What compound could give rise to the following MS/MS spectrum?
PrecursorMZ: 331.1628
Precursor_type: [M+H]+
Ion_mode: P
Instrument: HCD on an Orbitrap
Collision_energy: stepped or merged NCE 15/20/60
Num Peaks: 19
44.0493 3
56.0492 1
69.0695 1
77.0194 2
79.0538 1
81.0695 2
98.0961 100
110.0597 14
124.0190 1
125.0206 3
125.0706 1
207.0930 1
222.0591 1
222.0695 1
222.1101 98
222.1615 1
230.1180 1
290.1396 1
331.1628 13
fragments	222.1101 C10H15F3NO+; 125.0206 C4H4F3O+; 110.0597 C6H8NO+; 98.0961 C6H12N+
formula	C16H21F3N2O2
rdbe	6
smiles	Cc1cccnc1OCC1CCN(C(=O)CCC(F)(F)F)CC1
